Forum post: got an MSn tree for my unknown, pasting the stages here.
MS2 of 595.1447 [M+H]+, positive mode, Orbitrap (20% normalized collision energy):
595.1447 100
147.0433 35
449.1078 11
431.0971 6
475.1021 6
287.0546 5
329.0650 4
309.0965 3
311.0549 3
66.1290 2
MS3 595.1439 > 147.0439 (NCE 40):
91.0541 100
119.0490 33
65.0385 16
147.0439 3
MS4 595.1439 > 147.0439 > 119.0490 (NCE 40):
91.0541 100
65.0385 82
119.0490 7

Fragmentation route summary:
C30H27O13+ -(C21H20O11)-> C9H7O2+ -(CO)-> C8H7O+
{"formula": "C30H26O13", "class": "Phenylpropanoids and polyketides > Flavonoids", "smiles": "O=C(C=Cc1ccc(O)cc1)OC1C(c2c(O)cc(O)c3c(=O)cc(-c4ccc(O)c(O)c4)oc23)OC(CO)C(O)C1O", "name": "Orientin-2''-O-p-trans-coumarate", "main_genus": "Trigonella"}
